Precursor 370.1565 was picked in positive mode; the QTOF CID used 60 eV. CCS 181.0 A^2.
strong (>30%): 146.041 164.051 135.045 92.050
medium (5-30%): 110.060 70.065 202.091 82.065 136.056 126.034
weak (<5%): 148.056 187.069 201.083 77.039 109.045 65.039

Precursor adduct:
[M+H]+
So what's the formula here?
C20H20FN3O3
Elucidated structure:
O=C1CC(C(=O)N2CCC(OCc3ccccn3)C2)c2ccc(F)cc2N1
